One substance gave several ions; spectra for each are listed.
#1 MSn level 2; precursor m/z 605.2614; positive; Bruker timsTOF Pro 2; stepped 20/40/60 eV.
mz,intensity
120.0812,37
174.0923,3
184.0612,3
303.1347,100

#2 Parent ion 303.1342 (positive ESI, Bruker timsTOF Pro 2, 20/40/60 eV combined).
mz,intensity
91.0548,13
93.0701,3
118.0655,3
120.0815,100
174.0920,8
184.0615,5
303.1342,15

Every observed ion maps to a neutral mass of 302.1271 from 605.2614 as [2M+H]+, 302.1269 from 303.1342 as [M+H]+.
So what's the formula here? C16H18N2O4. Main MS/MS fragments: from the [M+H]+ precursor, 184.0615 C8H10NO4+, 174.0920 C11H12NO+, 120.0815 C8H10N+, 91.0548 C7H7+. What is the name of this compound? 1-[1-(4-methylphenyl)-5-oxopyrrolidine-3-amido]cyclopropane-1-carboxylic acid. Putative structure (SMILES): Cc1ccc(N2CC(C(=O)NC3(C(=O)O)CC3)CC2=O)cc1.
